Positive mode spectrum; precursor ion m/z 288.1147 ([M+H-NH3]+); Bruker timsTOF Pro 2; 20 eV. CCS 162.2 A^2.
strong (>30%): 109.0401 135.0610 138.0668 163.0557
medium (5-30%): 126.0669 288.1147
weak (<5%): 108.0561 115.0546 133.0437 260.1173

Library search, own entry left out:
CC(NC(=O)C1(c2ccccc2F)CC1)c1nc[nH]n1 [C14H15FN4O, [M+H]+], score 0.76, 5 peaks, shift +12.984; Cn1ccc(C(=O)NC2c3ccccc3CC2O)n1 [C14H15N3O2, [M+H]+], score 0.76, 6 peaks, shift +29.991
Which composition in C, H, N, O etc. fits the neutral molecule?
C15H17FN4O2
Top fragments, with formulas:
163.0557 C10H8FO+, 135.0610 C9H8F+, 109.0401 C5H5N2O+
Output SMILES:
Cc1cc(C(=O)NCC(Cc2ccc(F)cc2)C(N)=O)[nH]n1
